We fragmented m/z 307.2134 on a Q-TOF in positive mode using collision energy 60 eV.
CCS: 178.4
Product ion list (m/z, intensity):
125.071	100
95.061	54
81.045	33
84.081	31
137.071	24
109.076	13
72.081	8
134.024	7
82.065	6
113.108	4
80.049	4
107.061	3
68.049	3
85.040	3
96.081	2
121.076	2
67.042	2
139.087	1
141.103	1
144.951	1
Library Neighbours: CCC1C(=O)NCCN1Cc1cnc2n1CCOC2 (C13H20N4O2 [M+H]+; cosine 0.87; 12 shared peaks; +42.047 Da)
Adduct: [M+H]+
Neutral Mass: 306.2056
Candidate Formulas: C16H26N4O2 (+1.8 ppm), C13H27FN4O3 (-1.9 ppm), C15H31ClN2O2 (-4.2 ppm), C9H23FN10O (+6.8 ppm), C13H30N4O2S (-9.2 ppm); 11 CHNOPSFCl formulas within 10 ppm
Formula: C16H26N4O2
Fragments: 137.071 C7H9N2O+; 125.071 C6H9N2O+; 95.061 C5H7N2+; 84.081 C5H10N+; 81.045 C4H5N2+
Smiles: CC(C)N1C(=O)CN(Cc2cnc3n2CCOC3)CC1(C)C
